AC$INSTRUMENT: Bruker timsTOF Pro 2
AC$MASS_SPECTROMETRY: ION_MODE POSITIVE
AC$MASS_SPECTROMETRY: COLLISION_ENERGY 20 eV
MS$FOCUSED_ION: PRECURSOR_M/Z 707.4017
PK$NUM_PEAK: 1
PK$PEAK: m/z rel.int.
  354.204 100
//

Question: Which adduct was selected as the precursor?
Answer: [2M+H]+
Question: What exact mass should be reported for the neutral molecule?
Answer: 353.1964
Question: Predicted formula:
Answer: C18H23N7O
Question: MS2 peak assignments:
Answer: 354.204 C18H24N7O+
